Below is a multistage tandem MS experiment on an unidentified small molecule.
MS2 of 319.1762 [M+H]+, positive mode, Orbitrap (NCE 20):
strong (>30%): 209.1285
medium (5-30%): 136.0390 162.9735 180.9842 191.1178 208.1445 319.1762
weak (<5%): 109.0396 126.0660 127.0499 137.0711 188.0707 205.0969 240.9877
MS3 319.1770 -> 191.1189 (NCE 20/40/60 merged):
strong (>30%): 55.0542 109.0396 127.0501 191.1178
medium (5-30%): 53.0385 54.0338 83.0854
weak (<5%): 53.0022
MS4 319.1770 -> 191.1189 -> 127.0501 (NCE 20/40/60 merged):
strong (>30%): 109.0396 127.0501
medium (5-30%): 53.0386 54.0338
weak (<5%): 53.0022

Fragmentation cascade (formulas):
C16H23N4O3+ -(C5H8N2O2)-> C11H15N2O+
{"formula": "C16H22N4O3", "smiles": "Cc1cc(C(=O)NC2CCC(=O)NC2=O)nn1C1CCCCC1"}
